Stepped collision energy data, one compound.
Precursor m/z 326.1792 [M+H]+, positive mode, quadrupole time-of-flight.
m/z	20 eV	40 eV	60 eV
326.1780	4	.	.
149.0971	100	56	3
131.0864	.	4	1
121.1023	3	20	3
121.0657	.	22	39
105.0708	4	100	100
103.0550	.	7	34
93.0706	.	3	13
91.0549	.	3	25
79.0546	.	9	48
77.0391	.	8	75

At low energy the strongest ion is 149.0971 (C10H13O+), but at high energy 105.0708 (C8H9+) outgrows it.
Fragments: 149.0971 C10H13O+, 121.1023 C9H13+, 121.0657 C8H9O+, 105.0708 C8H9+, 103.0550 C8H7+, 93.0706 C7H9+, 91.0549 C7H7+, 79.0546 C6H7+
Formula: C17H27NO3S
Smiles: Cc1ccc(CNC2CCCCC2S(C)(=O)=O)c(OCC)c1
Name: N-[(2-ethoxy-4-methylphenyl)methyl]-2-methanesulfonylcyclohexan-1-amine
